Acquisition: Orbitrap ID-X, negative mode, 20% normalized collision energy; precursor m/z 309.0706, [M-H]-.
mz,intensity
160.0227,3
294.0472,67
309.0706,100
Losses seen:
CH3 (a methyl radical) to 294.0472
What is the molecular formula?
C17H14N2O2S
Propose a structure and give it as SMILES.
COc1ccc(NC(=O)c2ccc(-c3ccsc3)nc2)cc1
Exam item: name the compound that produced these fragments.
N-(4-METHOXYPHENYL)-6-(THIOPHEN-3-YL)PYRIDINE-3-CARBOXAMIDE
